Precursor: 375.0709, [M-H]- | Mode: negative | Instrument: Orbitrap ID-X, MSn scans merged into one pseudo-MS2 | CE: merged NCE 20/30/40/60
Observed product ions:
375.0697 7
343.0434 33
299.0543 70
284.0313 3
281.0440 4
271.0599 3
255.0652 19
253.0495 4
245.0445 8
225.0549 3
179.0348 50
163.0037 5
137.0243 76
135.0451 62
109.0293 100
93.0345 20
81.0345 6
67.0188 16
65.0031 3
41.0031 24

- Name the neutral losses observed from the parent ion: CH4O (methanol) to 343.0434
- Formula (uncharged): C18H16O9
- Which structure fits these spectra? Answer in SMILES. COCc1c(O)c(C(=O)O)c(C)c2c1OC(=O)c1c(C)cc(O)c(O)c1O2
